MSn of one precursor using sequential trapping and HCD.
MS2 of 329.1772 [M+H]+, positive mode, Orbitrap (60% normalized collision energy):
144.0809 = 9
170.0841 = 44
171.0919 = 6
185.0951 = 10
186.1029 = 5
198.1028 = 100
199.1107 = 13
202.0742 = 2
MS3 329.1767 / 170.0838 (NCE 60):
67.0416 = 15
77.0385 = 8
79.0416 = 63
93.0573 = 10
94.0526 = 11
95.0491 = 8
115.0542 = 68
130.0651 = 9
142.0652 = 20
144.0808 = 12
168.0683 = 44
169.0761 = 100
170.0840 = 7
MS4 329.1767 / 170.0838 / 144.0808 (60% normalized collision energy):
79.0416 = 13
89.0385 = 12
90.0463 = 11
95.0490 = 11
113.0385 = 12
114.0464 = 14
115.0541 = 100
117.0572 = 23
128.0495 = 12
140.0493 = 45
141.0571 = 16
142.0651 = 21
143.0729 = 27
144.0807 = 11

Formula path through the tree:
C21H21N4+, minus C10H11N2 gives C11H10N2+, minus CN gives C10H10N+
Top-ranked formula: C21H20N4
Which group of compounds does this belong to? Indoles and derivatives / Tryptamines and derivatives
Any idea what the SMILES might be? c1ccc2c(CCNc3ccc(Nc4ccncc4)cc3)c[nH]c2c1
Best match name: Serdemetan
